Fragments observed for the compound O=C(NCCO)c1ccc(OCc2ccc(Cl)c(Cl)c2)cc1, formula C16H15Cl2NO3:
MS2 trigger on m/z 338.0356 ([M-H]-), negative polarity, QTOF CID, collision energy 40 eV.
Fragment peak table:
148.040 : 999 (C8H6NO2-) | 120.021 : 871 | 92.027 : 459 | 251.003 : 34 (C13H9Cl2O-) | 136.040 : 28 (C7H6NO2-)
Ion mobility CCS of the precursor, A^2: 188.7
